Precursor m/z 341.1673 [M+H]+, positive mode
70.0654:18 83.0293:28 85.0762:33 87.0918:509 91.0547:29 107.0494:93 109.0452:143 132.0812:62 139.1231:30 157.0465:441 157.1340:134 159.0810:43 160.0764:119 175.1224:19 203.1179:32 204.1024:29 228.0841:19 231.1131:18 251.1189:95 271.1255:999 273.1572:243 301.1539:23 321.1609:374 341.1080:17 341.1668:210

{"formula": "C17H22F2N2O3", "fragments": "271.1255 C13H17F2N2O2+, 157.0465 C8H7F2O+, 87.0918 C4H11N2+", "smiles": "CC(C)C(=O)N1CCN(C(=O)Cc2cccc(OC(F)F)c2)CC1", "instrument": "Bruker timsTOF Pro 2", "collision_energy": "20/40/60 eV combined", "ccs": "174.0"}
